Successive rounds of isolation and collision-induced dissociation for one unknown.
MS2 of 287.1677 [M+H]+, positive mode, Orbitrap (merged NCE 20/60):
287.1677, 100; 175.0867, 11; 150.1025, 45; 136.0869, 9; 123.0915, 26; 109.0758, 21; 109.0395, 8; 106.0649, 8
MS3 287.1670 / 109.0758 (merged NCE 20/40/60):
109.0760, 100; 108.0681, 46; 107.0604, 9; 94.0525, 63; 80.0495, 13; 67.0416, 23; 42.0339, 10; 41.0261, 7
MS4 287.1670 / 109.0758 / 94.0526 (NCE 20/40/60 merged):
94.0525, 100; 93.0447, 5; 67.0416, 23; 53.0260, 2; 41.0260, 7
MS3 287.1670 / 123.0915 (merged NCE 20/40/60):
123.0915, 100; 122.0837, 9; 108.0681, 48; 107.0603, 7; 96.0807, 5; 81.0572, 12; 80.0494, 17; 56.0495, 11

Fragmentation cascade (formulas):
C13H21F2N4O+, minus C7H12F2N2O gives C6H9N2+, minus CH3 gives C5H6N2+
FORMULA	C13H20F2N4O
SMILES	CCc1cc(N2CCN(CC(F)(F)CO)CC2)ncn1
